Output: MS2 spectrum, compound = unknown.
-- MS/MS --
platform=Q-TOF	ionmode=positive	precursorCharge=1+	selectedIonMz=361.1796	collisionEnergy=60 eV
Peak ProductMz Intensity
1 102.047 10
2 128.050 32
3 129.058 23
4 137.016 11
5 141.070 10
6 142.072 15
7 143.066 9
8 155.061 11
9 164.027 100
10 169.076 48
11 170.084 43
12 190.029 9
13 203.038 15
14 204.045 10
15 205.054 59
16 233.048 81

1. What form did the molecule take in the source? [M+H]+
2. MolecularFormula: C19H25ClN4O
3. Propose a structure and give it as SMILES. CNCC1CCCN(C(=O)c2ccc(-n3nc(C)c(Cl)c3C)cc2)C1
4. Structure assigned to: ({1-[4-(4-chloro-3,5-dimethyl-1H-pyrazol-1-yl)benzoyl]piperidin-3-yl}methyl)(methyl)amine
